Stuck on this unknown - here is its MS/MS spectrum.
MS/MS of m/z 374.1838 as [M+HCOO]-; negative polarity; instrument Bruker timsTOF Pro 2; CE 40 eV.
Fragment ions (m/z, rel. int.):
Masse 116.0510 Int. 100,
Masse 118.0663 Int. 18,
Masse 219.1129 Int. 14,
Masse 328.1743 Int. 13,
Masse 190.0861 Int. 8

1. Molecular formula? C17H23N5O2
2. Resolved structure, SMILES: c1cc(CNC(=O)NCc2nnc3n2CCC3)ccc1COCC
